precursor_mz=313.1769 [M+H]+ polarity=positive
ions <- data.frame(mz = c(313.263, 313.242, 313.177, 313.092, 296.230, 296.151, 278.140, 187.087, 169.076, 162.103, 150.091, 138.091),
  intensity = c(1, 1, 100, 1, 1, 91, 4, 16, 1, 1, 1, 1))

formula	C16H20N6O
fragments	296.151 C16H18N5O+, 278.140 C16H16N5+, 187.087 C11H11N2O+
groups	amide; pyridine; piperidine
smiles	c1cc(N2CCC(c3nnc4n3CCC4)CC2)c(C(N)=O)cn1
instrument	Orbitrap ID-X
collision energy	20% (normalized)
